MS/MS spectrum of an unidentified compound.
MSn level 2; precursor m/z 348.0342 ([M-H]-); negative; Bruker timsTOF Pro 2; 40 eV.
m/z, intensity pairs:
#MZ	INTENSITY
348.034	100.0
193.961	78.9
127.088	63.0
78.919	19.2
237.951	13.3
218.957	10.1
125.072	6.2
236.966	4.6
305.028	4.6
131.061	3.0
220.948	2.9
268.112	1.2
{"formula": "C15H16BrN3O2", "smiles": "NC(=O)C1CCN(C(=O)c2c[nH]c3ccc(Br)cc23)CC1"}
